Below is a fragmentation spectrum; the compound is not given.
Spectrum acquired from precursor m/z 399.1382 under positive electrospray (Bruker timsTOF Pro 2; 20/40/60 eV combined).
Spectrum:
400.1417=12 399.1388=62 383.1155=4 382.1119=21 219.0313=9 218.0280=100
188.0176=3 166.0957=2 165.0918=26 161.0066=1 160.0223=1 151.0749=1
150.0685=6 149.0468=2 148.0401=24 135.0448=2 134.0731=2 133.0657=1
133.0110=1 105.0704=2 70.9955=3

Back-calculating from [M+H]+, 399.1382 - 1.0073 yields a neutral mass of 398.1309 Da.
Mass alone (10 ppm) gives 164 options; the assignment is C21H22N2O4S, error +2.2 ppm, RDBE 12.
How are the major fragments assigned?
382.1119 C21H20NO4S+, loss of ammonia (H3N)
218.0280 C11H8NO2S+, loss of C10H15NO2
165.0918 C10H13O2+, loss of C11H10N2O2S
150.0685 C9H10O2+, loss of C12H13N2O2S
Which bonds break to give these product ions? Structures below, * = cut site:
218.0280 *Cc1csc(-c2ccc3c(c2)OCO3)n1
165.0918 *CCc1ccc(OC)c(OC)c1
150.0685 *Cc1ccc(OC)c(OC)c1
This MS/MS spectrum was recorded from N(CCc1ccc(OC)c(OC)c1)Cc1csc(-c2ccc3c(c2)OCO3)n1, which has the formula C21H22N2O4S.
